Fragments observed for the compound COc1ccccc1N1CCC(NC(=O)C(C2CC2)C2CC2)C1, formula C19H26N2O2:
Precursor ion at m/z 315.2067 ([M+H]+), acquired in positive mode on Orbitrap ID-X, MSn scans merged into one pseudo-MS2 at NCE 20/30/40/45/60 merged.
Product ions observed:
STRONG	95.0854,133.0521,160.0756,176.1070,315.2069
MEDIUM	55.0542,65.0385,67.0541,78.0463,104.0494,105.0573,120.0443,121.0521,136.0756,161.0834,219.1129
WEAK	51.0229,93.0697,132.0443,174.0913
